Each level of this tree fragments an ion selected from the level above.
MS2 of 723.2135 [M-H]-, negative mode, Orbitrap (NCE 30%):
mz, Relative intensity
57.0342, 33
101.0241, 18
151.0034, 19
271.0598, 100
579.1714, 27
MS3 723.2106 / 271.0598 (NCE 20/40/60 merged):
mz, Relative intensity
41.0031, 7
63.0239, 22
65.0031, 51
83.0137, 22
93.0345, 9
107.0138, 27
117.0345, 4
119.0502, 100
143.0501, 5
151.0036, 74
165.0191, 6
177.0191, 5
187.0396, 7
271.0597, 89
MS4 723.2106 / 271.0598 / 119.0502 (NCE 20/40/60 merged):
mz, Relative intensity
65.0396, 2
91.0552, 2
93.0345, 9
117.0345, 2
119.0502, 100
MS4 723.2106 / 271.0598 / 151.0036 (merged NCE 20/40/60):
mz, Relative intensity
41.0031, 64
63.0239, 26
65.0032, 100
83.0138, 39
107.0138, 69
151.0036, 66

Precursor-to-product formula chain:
C33H39O18-, minus C18H28O13 gives C15H11O5-, minus C7H4O4 gives C8H7O-
C33H39O18-, minus C18H28O13 gives C15H11O5-, minus C8H8O gives C7H3O4-
Formula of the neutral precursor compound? C33H40O18. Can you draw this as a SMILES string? CC1OC(OC2C(Oc3cc(O)c4c(c3)OC(c3ccc(O)cc3)CC4=O)OC(COC(=O)CC(C)(O)CC(=O)O)C(O)C2O)C(O)C(O)C1O. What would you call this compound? Melitidin. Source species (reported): Citrus reticulata, Citrus deliciosa.
